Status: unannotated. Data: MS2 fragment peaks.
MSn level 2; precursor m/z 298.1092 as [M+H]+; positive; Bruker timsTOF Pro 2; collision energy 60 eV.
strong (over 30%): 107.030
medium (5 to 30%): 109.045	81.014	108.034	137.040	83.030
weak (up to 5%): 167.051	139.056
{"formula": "C14H16FNO5", "smiles": "COCc1cc(C(=O)N2CCOC(C(=O)O)C2)ccc1F"}
